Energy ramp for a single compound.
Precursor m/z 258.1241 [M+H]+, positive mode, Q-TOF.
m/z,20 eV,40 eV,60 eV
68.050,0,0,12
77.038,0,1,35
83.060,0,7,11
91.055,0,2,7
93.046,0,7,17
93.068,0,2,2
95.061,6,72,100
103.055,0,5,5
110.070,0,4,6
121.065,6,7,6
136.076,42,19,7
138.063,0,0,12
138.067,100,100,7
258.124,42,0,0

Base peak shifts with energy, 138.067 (C6H8N3O+) first, then 95.061 (C5H7N2+) at the top of the ramp.
{"fragments": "138.067 C6H8N3O+; 136.076 C8H10NO+; 95.061 C5H7N2+; 93.046 C5H5N2+; 77.038 C6H5+; 68.050 C4H6N+", "formula": "C14H15N3O2", "smiles": "c1(C(=O)NC2CCCc3occc32)cnc(C)cn1"}
